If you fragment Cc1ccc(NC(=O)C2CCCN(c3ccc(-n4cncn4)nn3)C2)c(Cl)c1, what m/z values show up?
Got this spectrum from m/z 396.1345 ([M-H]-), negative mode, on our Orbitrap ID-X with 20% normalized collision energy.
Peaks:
(396.132, 100) (243.098, 17) (187.072, 4) (140.026, 25)
